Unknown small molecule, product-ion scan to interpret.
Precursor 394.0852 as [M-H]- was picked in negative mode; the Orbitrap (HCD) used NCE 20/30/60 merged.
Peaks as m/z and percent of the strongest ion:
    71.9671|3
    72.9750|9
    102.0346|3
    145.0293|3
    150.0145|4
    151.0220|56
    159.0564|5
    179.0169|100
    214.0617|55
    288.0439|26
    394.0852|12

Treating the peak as [M-H]- leaves a neutral of 394.0852 + 1.0073 = 395.0925 Da.
Neutral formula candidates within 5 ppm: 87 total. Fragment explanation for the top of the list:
C13H14FN9O3S +0.1 ppm, 100%
C14H18N7O3PS -1.2 ppm, 100%
C15H18ClN7O2S -1.6 ppm, 100%
C20H17N3O4S -3.8 ppm, 100%
Coverage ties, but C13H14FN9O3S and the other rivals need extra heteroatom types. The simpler C20H17N3O4S is right (-3.8 ppm; RDBE 14).
Consistent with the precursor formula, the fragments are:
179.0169 C9H7O2S-, loss of C11H9N3O2
159.0564 C9H7N2O-, loss of C11H9NO3S
151.0220 C8H7OS-, loss of C12H9N3O3
150.0145 C8H6OS-, loss of C12H10N3O3
145.0293 C9H5O2-, loss of C11H11N3O2S
72.9750 C2HOS-, loss of C18H15N3O3
Suggested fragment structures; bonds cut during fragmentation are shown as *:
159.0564 *c1nc2ccccc2c(=O)n1C
Assigned: Balaglitazone / C20H17N3O4S / Cn1c(COc2ccc(CC3SC(=O)NC3=O)cc2)nc2ccccc2c1=O
